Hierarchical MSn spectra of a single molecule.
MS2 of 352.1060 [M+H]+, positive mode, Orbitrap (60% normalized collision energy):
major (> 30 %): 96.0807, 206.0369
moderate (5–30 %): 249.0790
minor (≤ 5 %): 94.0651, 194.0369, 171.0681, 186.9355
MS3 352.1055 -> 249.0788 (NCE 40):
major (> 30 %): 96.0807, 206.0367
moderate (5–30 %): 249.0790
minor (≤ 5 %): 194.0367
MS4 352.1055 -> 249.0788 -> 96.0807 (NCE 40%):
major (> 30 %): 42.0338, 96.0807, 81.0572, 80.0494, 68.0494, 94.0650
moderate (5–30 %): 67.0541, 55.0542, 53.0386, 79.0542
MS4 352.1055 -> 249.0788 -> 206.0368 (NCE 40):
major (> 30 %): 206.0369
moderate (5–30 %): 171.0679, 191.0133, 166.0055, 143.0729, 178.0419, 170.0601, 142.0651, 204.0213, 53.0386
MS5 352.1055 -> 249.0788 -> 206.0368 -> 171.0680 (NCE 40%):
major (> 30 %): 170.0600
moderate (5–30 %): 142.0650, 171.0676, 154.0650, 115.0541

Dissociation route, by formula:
C16H19ClN3O4+ -(C3H5NO3)-> C13H14ClN2O+ -(C7H4ClNO)-> C6H10N+
C16H19ClN3O4+ -(C3H5NO3)-> C13H14ClN2O+ -(C2H5N)-> C11H9ClNO+ -(Cl)-> C11H9NO+
What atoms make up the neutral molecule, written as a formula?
C16H18ClN3O4
Write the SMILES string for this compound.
O=C(O)CNC(=O)CN1CCC(c2nc3cc(Cl)ccc3o2)CC1
